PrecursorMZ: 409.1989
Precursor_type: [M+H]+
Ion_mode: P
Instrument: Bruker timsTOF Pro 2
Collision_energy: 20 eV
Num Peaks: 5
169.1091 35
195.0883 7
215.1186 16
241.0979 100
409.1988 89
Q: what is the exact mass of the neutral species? 408.1910
Which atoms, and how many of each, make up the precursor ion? C21H25N6O3+
Determine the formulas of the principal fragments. 241.0979 C14H13N2O2+; 215.1186 C13H15N2O+; 169.1091 C7H13N4O+
Fragment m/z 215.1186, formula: C13H15N2O+
Proposed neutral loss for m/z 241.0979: C7H12N4O
Which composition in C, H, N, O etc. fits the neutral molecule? C21H24N6O3
Degrees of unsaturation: 13
Which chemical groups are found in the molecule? urea, benzene ring, pyridine, piperidine
What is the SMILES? Cc1ccc(Oc2ccc(NC(=O)N3CCC(c4nc(=O)[nH][nH]4)CC3)cn2)cc1C
